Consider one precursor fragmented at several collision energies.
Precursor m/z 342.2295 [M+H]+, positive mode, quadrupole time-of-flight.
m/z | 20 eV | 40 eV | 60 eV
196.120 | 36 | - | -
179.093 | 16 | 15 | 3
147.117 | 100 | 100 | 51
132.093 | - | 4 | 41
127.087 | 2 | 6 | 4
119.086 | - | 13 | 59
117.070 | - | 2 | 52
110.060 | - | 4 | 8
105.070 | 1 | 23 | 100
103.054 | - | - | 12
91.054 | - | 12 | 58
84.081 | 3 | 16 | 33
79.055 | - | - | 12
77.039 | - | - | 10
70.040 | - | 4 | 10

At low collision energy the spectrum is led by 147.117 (C11H15+); at high energy, 105.070 (C8H9+) takes over.
{"fragments": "196.120 C8H14N5O+; 179.093 C8H11N4O+; 147.117 C11H15+; 132.093 C10H12+; 119.086 C9H11+; 117.070 C9H9+; 105.070 C8H9+; 103.054 C8H7+", "formula": "C19H27N5O", "smiles": "CC(C)c1ccc(C(C)NC(=O)N2CCC(n3cncn3)CC2)cc1", "name": "N-{1-[4-(propan-2-yl)phenyl]ethyl}-4-(1H-1,2,4-triazol-1-yl)piperidine-1-carboxamide"}
